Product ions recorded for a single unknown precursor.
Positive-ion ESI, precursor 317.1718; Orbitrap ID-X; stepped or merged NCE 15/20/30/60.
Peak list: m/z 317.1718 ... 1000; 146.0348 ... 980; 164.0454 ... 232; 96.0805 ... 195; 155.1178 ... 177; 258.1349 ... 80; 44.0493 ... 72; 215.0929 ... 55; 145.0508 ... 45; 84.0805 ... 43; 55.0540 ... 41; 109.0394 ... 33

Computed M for [M+H]+: 317.1718 - 1.0073 = 316.1645
Entry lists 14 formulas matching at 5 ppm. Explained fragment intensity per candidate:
C15H28N2OS2 +0.7 ppm, 36%
C15H20N6O2 -0.8 ppm, 100%
C10H21ClN10 +1.9 ppm, 75%
C10H20F4N6O +3.3 ppm, 34%
C12H21FN6O3 -4.4 ppm, 33%
The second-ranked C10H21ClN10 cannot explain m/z 155.1178, whereas C15H20N6O2 assigns it as C8H15N2O+.
In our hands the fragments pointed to C15H20N6O2: -0.8 ppm, RDBE 9.
Fragment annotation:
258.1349 C13H16N5O+, loss of C2H5NO
155.1178 C8H15N2O+, loss of C7H6N4O
146.0348 C7H4N3O+, loss of C8H17N3O
96.0805 C6H10N+, loss of C9H11N5O2
44.0493 C2H6N+, loss of C13H15N5O2
Structural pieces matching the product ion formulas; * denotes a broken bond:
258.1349 *CN1CCC(NC(=O)c2cnn3cccnc23)CC1
155.1178 *C1CCN(CC(=O)NC)CC1
146.0348 *C(=O)c1cnn2cccnc12
96.0805 *CN1CCC(*)CC1
Output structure CNC(=O)CN1CCC(NC(=O)c2cnn3cccnc23)CC1, formula C15H20N6O2.
